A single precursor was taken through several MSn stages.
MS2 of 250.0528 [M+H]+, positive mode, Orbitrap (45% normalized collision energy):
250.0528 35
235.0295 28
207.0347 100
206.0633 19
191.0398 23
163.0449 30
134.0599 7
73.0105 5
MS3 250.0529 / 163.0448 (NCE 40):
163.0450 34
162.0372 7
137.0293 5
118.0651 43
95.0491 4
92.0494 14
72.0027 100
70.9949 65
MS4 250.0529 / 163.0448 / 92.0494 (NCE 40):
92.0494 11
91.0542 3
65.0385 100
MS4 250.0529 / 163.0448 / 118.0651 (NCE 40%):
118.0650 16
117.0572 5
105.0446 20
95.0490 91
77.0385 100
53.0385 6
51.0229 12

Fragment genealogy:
C12H12NO3S+, minus C3H3O3 gives C9H9NS+, minus CHS gives C8H8N+
1. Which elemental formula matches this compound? C12H11NO3S
2. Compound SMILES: COc1cccc(-c2nc(C)c(C(=O)O)s2)c1
